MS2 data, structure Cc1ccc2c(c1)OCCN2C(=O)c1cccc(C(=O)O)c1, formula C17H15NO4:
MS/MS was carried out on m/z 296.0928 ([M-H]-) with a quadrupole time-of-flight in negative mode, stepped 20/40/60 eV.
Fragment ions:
107.049 45
119.051 31
121.029 41
122.062 54
148.076 234
196.077 33
252.102 999
296.091 221
